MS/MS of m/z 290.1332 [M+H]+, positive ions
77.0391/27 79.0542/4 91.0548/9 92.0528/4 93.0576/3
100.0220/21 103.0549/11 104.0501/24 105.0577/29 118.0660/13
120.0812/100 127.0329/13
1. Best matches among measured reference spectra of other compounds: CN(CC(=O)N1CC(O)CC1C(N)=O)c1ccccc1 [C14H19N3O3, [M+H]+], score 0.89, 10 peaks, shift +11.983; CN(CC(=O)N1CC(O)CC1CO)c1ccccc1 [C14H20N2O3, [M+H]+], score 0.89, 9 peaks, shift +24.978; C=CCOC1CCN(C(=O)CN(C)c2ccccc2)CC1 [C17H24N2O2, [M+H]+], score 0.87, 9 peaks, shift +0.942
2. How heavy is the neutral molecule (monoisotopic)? 289.1249
3. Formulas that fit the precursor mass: C14H24ClNOS (-2.7 ppm), C15H19N3OS (+3.6 ppm), C9H21F2N3O3S (-4.3 ppm), C9H22Cl2FN5 (+7.9 ppm); 27 CHNOPSFCl formulas within 10 ppm
4. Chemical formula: C15H19N3OS
5. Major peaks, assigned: 120.0812 C8H10N+; 105.0577 C7H7N+; 104.0501 C7H6N+; 100.0220 C4H6NS+; 77.0391 C6H5+
6. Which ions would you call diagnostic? 77.0391 = phenyl
7. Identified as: N-ethyl-2-[methyl(phenyl)amino]-N-(4-methyl-1,3-thiazol-2-yl)acetamide
8. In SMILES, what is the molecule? C(C(=O)N(CC)c1nc(C)cs1)N(C)c1ccccc1
9. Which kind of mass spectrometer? Bruker timsTOF Pro 2
10. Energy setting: 60 eV
11. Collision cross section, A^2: 165.3
